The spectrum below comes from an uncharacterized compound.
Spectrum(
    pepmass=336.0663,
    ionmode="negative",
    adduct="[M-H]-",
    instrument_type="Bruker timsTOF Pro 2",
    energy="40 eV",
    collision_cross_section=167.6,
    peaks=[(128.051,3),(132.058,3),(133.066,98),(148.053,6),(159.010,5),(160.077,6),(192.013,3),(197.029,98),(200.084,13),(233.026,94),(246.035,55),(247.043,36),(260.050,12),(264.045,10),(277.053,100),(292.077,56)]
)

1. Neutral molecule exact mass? 337.0732
2. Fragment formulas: 292.077 C13H14N3O3S-; 260.050 C12H10N3O2S-; 246.035 C11H8N3O2S-; 197.029 C9H9O3S-; 133.066 C9H9O-
3. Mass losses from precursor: CO2 (carbon dioxide) to 292.077
4. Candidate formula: C14H15N3O5S
5. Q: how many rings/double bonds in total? 9
6. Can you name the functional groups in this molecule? carboxylic acid; sulfonamide; benzene ring; pyrazole
7. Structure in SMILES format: Cn1ncc(NS(=O)(=O)c2cccc3c2OCCC3)c1C(=O)O
8. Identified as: 4-(3,4-dihydro-2H-1-benzopyran-8-sulfonamido)-1-methyl-1H-pyrazole-5-carboxylic acid
